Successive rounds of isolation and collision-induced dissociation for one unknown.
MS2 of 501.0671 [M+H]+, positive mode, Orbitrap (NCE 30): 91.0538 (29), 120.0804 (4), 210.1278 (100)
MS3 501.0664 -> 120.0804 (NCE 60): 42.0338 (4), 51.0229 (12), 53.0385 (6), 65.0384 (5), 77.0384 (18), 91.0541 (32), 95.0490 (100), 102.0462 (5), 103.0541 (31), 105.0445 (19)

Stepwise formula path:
C23H22IN2O3+ -(C15H12INO3)-> C8H10N+
Question: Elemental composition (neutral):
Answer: C23H21IN2O3
Question: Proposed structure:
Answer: O=C(O)c1cc(I)ccc1NC(=O)C(Cc1ccccc1)NCc1ccccc1
